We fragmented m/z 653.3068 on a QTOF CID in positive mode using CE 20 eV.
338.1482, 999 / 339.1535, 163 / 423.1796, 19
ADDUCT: [2M+Na]+
FORMULA: C17H21N3O3
FRAGMENTS: 338.1482 C17H21N3NaO3+
